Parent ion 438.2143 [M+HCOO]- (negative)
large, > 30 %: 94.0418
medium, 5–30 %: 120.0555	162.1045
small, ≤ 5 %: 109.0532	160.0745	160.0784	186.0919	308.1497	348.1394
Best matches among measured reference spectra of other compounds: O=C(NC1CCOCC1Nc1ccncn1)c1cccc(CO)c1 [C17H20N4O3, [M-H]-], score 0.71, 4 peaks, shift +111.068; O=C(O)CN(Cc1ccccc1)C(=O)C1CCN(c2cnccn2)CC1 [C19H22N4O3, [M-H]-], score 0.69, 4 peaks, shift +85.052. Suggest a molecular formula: C22H27N5O2. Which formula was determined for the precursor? C23H28N5O4-. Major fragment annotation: 162.1045 C9H12N3-; 120.0555 C6H6N3-; 94.0418 C4H4N3-. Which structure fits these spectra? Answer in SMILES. CC(NC(=O)C1CCN(c2cnccn2)CC1)c1ccc(N2CCCC2=O)cc1. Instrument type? Bruker timsTOF Pro 2. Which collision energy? 60 eV. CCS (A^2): 221.3.
